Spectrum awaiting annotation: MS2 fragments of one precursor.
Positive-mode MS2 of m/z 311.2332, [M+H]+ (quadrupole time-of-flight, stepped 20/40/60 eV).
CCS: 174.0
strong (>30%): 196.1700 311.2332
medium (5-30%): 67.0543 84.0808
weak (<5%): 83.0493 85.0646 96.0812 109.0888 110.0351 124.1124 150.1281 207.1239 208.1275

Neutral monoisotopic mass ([M+H]+): 311.2332 - 1.0073 = 310.2259 Da
Mass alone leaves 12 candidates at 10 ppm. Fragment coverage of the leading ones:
C17H30N2O3 +0.9 ppm, 99%
C11H31N6O2P +4.2 ppm, 83%
C15H27FN6 -7.1 ppm, 98%
C13H26N8O +9.6 ppm, 99%
No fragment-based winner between C17H30N2O3 and C13H26N8O; C17H30N2O3 is assigned (+0.9 ppm, RDBE 4).
Fragment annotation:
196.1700 C12H22NO+, loss of C5H9NO2
150.1281 C10H16N+, loss of C7H15NO3
96.0812 C6H10N+, loss of C11H21NO3
85.0646 C5H9O+, loss of C12H22N2O2
84.0808 C5H10N+, loss of C12H21NO3; tetrahydropyridinium (piperidine type)
83.0493 C5H7O+, loss of C12H24N2O2
67.0543 C5H7+, loss of C12H24N2O3
Answer: C17H30N2O3, CCOC1CC(CN2CCCCC2C(=O)N2CCOCC2)C1
